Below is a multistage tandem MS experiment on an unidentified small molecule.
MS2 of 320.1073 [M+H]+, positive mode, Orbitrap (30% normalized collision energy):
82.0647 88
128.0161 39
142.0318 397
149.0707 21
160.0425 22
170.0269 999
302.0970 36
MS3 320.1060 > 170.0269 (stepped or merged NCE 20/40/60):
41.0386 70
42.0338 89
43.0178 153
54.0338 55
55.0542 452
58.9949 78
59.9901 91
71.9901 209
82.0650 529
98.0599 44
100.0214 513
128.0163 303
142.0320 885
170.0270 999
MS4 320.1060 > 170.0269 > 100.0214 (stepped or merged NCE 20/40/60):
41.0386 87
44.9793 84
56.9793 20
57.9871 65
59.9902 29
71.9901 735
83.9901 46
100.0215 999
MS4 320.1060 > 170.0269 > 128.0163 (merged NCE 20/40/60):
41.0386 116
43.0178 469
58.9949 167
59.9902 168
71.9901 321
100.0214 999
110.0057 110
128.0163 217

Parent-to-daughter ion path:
C15H18N3O3S+ -(C8H10N2O)-> C7H8NO2S+ -(C3H2O2)-> C4H6NS+
C15H18N3O3S+ -(C8H10N2O)-> C7H8NO2S+ -(C2H2O)-> C5H6NOS+
{"formula": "C15H17N3O3S", "smiles": "c1(C)nc(SCC(=O)Nc2ccc(NC(C)=O)cc2)oc1C"}
